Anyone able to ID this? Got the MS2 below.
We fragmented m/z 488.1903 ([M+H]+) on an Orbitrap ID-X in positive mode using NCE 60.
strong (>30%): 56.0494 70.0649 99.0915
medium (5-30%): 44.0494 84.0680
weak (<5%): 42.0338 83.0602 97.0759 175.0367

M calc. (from [M+H]+): 488.1903 - 1.0073 = 487.1830 Da
Formula: C24H24F3N5O3, -0.2 ppm, RDBE 14 (one of 132 candidates at 5 ppm).
Main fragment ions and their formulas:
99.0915 C5H11N2+, loss of C19H14F3N3O3
84.0680 C4H8N2+, loss of C20H17F3N3O3
70.0649 C4H8N+, loss of C20H17F3N4O3
56.0494 C3H6N+, loss of C21H19F3N4O3
44.0494 C2H6N+, loss of C22H19F3N4O3
Result: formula C24H24F3N5O3, SMILES Cc1cc(-c2nc(CN3CCNCC3)no2)cc2c1C(=O)N(Cc1ccc(OC(F)(F)F)cc1)C2
